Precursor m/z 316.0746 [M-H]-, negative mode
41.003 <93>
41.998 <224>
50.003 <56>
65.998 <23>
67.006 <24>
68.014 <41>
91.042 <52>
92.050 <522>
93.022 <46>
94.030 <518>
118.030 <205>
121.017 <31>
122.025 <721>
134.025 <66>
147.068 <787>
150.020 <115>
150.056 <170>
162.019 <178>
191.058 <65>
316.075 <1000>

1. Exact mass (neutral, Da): 317.0819
2. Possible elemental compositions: C17H16ClNO3 (0.0 ppm), C9H18Cl2FN5O2 (-0.9 ppm), C12H13F2N3O5 (-1.4 ppm), C13H14F3N3OS (+2.9 ppm), C14H17ClFNO4 (-3.6 ppm); 30 CHNOPSFCl formulas within 5 ppm
3. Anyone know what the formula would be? C17H16ClNO3
4. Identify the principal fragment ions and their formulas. 162.019 C8H4NO3-, 150.056 C8H8NO2-, 147.068 C9H9NO-, 134.025 C7H4NO2-, 118.030 C7H4NO-, 92.050 C6H6N-, 41.998 CNO-, 41.003 C2HO-
5. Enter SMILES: CCC(=O)Nc1ccc(C(=O)OCc2ccccc2Cl)cc1
6. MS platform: Orbitrap ID-X, MSn scans merged into one pseudo-MS2
7. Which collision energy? NCE 20/40/45/60 merged
